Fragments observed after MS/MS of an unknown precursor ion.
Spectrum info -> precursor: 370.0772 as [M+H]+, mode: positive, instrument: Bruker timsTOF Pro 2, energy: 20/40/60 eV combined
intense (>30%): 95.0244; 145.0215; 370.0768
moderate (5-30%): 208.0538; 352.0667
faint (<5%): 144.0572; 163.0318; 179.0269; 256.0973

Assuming [M+H]+, subtracting the adduct gives 370.0772 - 1.0073 = 369.0699 Da for the neutral.
139 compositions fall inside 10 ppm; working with C16H14ClF2N3O3 (+2.0 ppm; RDBE 10).
Main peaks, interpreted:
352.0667 C16H13ClF2N3O2+, loss of water (H2O)
95.0244 C4H3N2O+, loss of C12H12ClF2NO2
Bond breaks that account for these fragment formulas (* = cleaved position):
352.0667 *C(=O)C1CN(C(=O)c2cnn(C(F)F)c2)CC1c1ccc(Cl)cc1
95.0244 *C(=O)c1cnn(*)c1
Verdict: (3S,4R)-4-(4-chlorophenyl)-1-[1-(difluoromethyl)-1H-pyrazole-4-carbonyl]pyrrolidine-3-carboxylic acid, formula C16H14ClF2N3O3, SMILES O=C(O)C1CN(C(=O)c2cnn(C(F)F)c2)CC1c1ccc(Cl)cc1.
